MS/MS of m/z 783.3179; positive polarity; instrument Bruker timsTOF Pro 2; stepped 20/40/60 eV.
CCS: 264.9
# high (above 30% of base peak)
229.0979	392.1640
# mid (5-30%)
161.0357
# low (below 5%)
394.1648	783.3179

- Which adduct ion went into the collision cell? [2M+H]+
- Composition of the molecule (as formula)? C19H25N3O4S
- Detected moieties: amide; sulfone; benzene ring; imidazole
- Canonical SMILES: O=C(c1ccc2c(c1)[nH]c(=O)n2C1CCCC1)N1CCS(=O)(=O)CC(C)C1
- What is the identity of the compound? 4-(1-cyclopentyl-2-oxo-2,3-dihydro-1H-1,3-benzodiazole-5-carbonyl)-6-methyl-1lambda6,4-thiazepane-1,1-dione
